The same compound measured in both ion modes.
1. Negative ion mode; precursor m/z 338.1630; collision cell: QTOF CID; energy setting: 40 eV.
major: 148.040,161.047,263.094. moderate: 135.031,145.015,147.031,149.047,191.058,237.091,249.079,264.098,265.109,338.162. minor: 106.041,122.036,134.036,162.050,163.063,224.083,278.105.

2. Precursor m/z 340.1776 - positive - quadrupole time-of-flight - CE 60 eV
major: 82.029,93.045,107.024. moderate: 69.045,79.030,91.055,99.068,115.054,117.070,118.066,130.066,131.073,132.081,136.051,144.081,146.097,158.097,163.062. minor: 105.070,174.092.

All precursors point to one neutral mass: 339.1703 from 338.1630 as [M-H]-; 339.1703 from 340.1776 as [M+H]+.
- what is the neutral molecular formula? C18H21N5O2
- Write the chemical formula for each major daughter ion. from the [M+H]+ precursor, 146.097 C10H12N+, 144.081 C10H10N+, 131.073 C9H9N+, 115.054 C9H7+, 91.055 C7H7+
- Structure, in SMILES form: Cc1noc2ncnc(NCC3OCCN(C)C3c3ccccc3)c12
